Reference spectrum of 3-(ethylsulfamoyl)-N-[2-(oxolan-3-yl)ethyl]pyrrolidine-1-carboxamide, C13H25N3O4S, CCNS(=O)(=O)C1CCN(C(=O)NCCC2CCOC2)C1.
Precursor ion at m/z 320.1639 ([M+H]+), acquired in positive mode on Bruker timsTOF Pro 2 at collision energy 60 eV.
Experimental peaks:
68.0498	19	C4H6N+
69.0700	7	C5H9+
70.0652	100	C4H8N+
79.0545	18	C6H7+
79.9800	11	H2NO2S+
81.0701	15	C6H9+
86.0598	8	C4H8NO+
98.0967	58	C6H12N+
Ion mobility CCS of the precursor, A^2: 170.0
